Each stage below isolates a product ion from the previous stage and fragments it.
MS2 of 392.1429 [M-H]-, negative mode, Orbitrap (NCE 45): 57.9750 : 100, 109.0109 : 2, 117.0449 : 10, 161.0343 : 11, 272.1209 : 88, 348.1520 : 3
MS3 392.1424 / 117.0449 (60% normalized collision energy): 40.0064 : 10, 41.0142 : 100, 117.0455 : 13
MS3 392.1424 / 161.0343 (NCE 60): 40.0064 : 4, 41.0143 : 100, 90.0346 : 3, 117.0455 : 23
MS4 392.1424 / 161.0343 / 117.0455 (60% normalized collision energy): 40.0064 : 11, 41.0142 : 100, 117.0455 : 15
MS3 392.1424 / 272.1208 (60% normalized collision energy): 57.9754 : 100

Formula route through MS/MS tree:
C22H22N3O2S-, minus C15H17NO2S gives C7H5N2-
Deduce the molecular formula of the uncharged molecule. C22H23N3O2S. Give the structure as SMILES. Cc1cccc(NC2=NC(=S)N(c3cccc(C(=O)O)c3)C23CCCCC3)c1. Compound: 3-{4-[(3-methylphenyl)imino]-2-thioxo-1,3-diazaspiro[4.5]dec-1-yl}benzoic acid.
